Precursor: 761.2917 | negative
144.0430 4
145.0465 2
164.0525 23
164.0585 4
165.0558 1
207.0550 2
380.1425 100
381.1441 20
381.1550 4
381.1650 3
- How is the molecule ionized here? [2M-H]-
- Which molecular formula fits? C21H20FN3O3
- Which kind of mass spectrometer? Bruker timsTOF Pro 2
- Collision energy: 60 eV
- Collision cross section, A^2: 270.0
